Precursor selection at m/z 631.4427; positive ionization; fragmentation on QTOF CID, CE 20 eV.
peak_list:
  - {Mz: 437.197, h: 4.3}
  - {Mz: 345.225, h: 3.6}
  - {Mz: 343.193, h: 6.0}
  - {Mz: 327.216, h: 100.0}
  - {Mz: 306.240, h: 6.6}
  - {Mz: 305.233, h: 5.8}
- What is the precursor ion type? [2M+Na]+
- Exact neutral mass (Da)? 304.2263
- Neutral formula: C17H28N4O
